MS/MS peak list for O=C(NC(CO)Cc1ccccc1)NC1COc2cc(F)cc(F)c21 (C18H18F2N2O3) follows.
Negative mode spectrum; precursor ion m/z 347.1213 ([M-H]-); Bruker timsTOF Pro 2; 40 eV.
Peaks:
m/z | RA [%] | Ion
91.0583 | 5.8 | 
118.0670 | 84.8 | 
129.0135 | 8.3 | 
129.0179 | 2.9 | 
132.0815 | 18.9 | C9H10N-
142.0235 | 38.7 | C7H4F2O-
143.0317 | 68.0 | C7H5F2O-
154.0317 | 2.5 | 
155.0319 | 59.1 | C8H5F2O-
169.0343 | 18.6 | C8H5F2NO-
169.0386 | 5.5 | 
170.0426 | 61.0 | C8H6F2NO-
194.0427 | 82.0 | 
254.0989 | 8.0 | 
274.1055 | 100.0 | 
304.1170 | 29.3 | C17H16F2NO2-
Ion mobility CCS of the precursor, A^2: 177.1
